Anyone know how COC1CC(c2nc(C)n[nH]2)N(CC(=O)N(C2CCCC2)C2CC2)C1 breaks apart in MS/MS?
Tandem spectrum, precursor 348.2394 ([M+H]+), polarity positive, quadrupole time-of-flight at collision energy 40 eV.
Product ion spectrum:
W (<5%): 84.056 [C3H6N3+]; 112.076 [C6H10NO+]; 136.088 [C7H10N3+]
M (5-30%): 86.060 [C4H8NO+]; 110.072 [C5H8N3+]; 134.072 [C7H8N3+]; 163.099 [C8H11N4+]
S (>30%): 195.125 [C9H15N4O+]
CCS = 188.0
